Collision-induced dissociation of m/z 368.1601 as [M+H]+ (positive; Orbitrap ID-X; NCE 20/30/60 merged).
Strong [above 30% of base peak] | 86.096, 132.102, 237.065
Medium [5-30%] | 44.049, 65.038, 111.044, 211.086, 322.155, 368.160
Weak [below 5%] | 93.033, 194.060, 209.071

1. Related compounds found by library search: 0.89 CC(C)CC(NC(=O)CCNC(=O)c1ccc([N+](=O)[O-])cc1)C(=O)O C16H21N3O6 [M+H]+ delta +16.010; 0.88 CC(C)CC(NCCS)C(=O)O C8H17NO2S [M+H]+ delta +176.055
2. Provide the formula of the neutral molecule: C20H21N3O4
3. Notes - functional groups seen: carboxylic acid, urea, benzene ring
4. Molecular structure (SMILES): CC(C)CC(NC(=O)Nc1cccc(-c2nc3ccccc3o2)c1)C(=O)O
